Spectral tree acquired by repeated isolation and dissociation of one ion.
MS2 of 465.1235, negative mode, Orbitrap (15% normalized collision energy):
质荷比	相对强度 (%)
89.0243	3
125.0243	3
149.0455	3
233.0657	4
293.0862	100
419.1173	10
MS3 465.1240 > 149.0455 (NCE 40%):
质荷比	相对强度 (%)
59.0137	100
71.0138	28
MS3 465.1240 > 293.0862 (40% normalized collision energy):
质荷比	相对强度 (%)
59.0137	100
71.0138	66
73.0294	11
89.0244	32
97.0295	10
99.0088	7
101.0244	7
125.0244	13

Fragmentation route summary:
C18H25O14- -(C13H16O9)-> C5H9O5-
C18H25O14- -(C7H8O5)-> C11H17O9-
What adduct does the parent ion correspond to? [M+HCOO]-. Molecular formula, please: C17H24O12. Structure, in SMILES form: Cc1occc(=O)c1OC1OC(COC2OCC(O)(CO)C2O)C(O)C(O)C1O.
